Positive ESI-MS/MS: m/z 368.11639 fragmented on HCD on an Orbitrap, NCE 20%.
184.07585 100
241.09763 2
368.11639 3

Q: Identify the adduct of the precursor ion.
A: [M+H]+
Q: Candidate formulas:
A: C20H18ClN3O2 (+1.0 ppm), C19H23Cl2NO2 (-4.0 ppm), C12H22ClF4N3OS (-4.7 ppm); 53 CHNOPSFCl formulas within 5 ppm
Q: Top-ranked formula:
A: C20H18ClN3O2
Q: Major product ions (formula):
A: 184.07585 C12H10NO+
Q: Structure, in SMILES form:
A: N(C(=O)CNC(=O)CCc1ccc2ccccc2n1)c1ccc(Cl)cc1
